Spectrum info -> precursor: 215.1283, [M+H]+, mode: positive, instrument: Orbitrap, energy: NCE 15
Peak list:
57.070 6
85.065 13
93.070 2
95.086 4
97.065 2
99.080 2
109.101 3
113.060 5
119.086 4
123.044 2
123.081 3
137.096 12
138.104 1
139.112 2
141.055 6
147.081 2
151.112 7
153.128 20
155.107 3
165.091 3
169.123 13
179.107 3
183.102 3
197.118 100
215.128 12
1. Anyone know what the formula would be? C11H18O4
2. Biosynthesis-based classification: Polyketides > Cyclic polyketides > 2-pyrone derivatives
3. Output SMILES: CCCCC(O)C1CC(OC)=CC(=O)O1
4. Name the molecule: Pestalotin
5. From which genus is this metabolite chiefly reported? Pestalotiopsis
